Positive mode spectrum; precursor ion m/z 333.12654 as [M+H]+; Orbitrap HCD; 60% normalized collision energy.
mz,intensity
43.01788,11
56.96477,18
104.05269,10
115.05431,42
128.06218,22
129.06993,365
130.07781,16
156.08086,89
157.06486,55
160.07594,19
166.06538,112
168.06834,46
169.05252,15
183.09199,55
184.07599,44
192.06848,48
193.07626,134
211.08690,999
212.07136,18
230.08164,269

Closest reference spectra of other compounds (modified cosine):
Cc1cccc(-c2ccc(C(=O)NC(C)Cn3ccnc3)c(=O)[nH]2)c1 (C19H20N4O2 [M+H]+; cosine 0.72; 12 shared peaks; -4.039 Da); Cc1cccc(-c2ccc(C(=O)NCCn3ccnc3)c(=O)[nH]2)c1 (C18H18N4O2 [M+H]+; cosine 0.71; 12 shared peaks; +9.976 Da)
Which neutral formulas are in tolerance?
C17H20N2O3S (-0.6 ppm), C11H19F3N2O6 (-0.8 ppm), C7H16ClF3N10 (-2.2 ppm), C10H23ClFN4O3P (+3.7 ppm); 37 CHNOPSFCl formulas within 5 ppm
MolecularFormula:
C17H20N2O3S
Annotated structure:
Cc1[nH]c(=O)c(C(=O)NC(C)C[S+](C)[O-])cc1-c1ccccc1
Exam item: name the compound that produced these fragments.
N-(1-methanesulfinylpropan-2-yl)-6-methyl-2-oxo-5-phenyl-1,2-dihydropyridine-3-carboxamide
